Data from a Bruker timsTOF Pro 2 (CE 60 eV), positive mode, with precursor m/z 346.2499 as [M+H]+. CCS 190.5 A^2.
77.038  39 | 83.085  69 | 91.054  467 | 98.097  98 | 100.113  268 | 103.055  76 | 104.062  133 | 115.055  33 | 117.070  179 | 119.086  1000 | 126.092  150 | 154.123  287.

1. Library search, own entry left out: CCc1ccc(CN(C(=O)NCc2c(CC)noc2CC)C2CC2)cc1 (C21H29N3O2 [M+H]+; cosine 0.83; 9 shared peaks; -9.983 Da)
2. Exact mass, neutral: 345.2416
3. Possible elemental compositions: C20H31N3O2 (+2.9 ppm), C15H32ClN7 (+5.4 ppm), C17H35N3O2S (-6.9 ppm), C13H28FN9O (+7.4 ppm); 14 CHNOPSFCl formulas within 10 ppm
4. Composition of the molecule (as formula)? C20H31N3O2
5. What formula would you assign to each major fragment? 154.123 C9H16NO+, 119.086 C9H11+, 117.070 C9H9+, 100.113 C6H14N+, 91.054 C7H7+
6. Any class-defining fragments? 91.054 = benzyl/tropylium, 77.038 = phenyl
7. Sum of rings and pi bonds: 7
8. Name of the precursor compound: 1-[3-(azepan-1-yl)-3-oxopropyl]-3-[(4-ethylphenyl)methyl]-3-methylurea
9. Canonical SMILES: CCc1ccc(CN(C)C(=O)NCCC(=O)N2CCCCCC2)cc1
